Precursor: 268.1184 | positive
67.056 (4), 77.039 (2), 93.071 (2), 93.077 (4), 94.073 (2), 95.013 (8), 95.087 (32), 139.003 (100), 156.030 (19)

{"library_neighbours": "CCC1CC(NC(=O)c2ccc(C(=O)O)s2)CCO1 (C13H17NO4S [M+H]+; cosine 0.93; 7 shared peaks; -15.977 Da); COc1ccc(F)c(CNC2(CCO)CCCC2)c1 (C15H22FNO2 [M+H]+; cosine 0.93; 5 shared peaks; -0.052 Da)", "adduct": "[M+H]+", "formula": "C13H17NO5", "name": "5-{[(2-hydroxycyclohexyl)methyl]carbamoyl}furan-2-carboxylic acid", "smiles": "O=C(O)c1ccc(C(=O)NCC2CCCCC2O)o1", "instrument": "Bruker timsTOF Pro 2", "collision_energy": "40 eV", "ccs": "235.6"}
